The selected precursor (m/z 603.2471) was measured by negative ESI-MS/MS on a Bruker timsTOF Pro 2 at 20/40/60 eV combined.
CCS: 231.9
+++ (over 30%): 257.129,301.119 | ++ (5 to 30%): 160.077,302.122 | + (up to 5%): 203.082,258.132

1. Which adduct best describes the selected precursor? [2M-H]-
2. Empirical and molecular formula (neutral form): C16H18N2O4
3. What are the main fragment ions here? 301.119 C16H17N2O4-; 257.129 C15H17N2O2-; 203.082 C11H11N2O2-; 160.077 C10H10NO-
4. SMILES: C1CN(C(=O)c2ccc3c(c2)CCN3C(C)=O)CC1C(=O)O
5. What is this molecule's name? 1-(1-acetyl-2,3-dihydro-1H-indole-5-carbonyl)pyrrolidine-3-carboxylic acid
